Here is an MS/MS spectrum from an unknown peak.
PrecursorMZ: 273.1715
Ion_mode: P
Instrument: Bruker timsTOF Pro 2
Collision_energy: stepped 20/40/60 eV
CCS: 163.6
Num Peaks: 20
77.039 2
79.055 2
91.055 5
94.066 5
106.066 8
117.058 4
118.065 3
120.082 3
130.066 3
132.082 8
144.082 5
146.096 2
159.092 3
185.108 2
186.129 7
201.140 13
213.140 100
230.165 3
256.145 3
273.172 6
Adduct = [M+H]+
Neutral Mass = 272.1637
Precursor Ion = C15H21N4O+
Formula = C15H20N4O
Smiles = N#CC1CCCC(Nc2ccc(CNC(N)=O)cc2)C1
